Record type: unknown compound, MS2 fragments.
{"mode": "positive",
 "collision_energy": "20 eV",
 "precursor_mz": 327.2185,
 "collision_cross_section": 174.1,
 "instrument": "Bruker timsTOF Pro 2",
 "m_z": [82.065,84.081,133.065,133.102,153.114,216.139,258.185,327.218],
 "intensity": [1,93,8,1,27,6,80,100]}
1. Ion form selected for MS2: [M+H]+
2. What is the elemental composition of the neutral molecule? C19H26N4O
3. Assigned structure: CC(C)c1ccc(CCC(=O)N2CCC(n3ccnn3)CC2)cc1
4. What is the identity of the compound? 3-[4-(propan-2-yl)phenyl]-1-[4-(1H-1,2,3-triazol-1-yl)piperidin-1-yl]propan-1-one
